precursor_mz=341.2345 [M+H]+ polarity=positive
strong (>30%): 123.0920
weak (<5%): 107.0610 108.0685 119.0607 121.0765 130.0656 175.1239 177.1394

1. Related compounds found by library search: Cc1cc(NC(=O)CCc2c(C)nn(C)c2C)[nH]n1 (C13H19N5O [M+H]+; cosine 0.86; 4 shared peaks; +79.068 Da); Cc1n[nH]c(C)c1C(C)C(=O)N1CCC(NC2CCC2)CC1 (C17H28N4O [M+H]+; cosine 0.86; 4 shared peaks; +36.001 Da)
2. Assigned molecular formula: C20H28N4O
3. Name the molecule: N-[2-(piperidin-1-yl)phenyl]-3-(1,3,5-trimethyl-1H-pyrazol-4-yl)propanamide
4. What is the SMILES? Cc1nn(C)c(C)c1CCC(=O)Nc1ccccc1N1CCCCC1
5. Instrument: Bruker timsTOF Pro 2
6. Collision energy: 60 eV
7. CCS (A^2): 180.4
